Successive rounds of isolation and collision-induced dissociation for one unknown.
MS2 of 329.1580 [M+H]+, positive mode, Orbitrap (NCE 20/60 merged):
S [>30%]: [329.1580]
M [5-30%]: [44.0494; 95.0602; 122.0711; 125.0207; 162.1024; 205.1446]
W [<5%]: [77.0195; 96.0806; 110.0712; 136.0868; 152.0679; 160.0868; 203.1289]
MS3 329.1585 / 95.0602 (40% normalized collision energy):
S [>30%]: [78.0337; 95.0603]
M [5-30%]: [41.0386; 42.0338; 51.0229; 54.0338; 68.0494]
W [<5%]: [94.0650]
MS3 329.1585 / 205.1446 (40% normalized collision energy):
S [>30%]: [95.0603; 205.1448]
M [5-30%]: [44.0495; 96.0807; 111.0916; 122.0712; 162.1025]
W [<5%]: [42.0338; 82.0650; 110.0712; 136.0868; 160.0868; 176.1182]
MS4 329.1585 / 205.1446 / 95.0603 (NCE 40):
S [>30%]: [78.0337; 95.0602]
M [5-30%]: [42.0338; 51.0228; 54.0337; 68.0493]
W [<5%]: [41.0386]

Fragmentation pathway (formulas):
C15H20F3N4O+, minus C10H13F3N2O gives C5H7N2+
C15H20F3N4O+, minus C4H3F3O gives C11H17N4+, minus C6H10N2 gives C5H7N2+
formula: C15H19F3N4O
smiles: Cc1cc(N2CC3CN(C(=O)CCC(F)(F)F)CC3C2)ncn1
